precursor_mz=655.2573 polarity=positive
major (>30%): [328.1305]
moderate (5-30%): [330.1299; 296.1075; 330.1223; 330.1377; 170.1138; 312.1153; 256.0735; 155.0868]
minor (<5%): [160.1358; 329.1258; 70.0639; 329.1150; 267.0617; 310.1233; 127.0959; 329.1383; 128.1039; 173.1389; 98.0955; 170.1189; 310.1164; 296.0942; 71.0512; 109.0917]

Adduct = [2M+H]+
Neutral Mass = 327.1237
Formula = C16H22ClNO4
Smiles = COCC1CN(C(=O)COc2cccc(Cl)c2)CC(C)(C)O1
Instrument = Bruker timsTOF Pro 2
Collision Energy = 20/40/60 eV combined
